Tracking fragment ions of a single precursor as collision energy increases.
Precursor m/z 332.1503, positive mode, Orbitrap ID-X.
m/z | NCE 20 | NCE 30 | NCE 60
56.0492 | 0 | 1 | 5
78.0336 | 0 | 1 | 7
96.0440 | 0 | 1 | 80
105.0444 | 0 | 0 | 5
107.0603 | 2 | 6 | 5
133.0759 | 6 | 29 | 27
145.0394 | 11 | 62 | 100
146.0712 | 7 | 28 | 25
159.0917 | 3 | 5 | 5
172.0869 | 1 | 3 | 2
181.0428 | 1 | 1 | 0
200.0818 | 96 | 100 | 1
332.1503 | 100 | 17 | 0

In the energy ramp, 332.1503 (C19H18N5O+) starts as the base peak and 145.0394 (C8H5N2O+) ends as it.
Adduct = [M+H]+
Fragments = 200.0818 C11H10N3O+; 146.0712 C8H8N3+; 145.0394 C8H5N2O+; 133.0759 C8H9N2+
Formula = C19H17N5O
Smiles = Cc1nc2ccccc2n1C1CN(c2cc(=O)n3ccccc3n2)C1
